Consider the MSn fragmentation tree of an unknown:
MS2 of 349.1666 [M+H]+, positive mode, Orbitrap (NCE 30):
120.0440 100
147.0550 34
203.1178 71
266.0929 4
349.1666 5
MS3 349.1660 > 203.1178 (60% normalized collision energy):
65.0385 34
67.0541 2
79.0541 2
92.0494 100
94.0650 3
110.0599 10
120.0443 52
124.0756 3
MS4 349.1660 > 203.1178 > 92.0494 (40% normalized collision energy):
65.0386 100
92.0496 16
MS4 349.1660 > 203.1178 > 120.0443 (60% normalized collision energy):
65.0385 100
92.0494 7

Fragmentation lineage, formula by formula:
C20H21N4O2+ -(C8H6N2O)-> C12H15N2O+ -(C6H9NO)-> C6H6N+
C20H21N4O2+ -(C8H6N2O)-> C12H15N2O+ -(C5H9N)-> C7H6NO+
{"formula": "C20H20N4O2", "smiles": "Cc1ccncc1C(=O)N1CCC(n2cnc3ccccc3c2=O)CC1"}
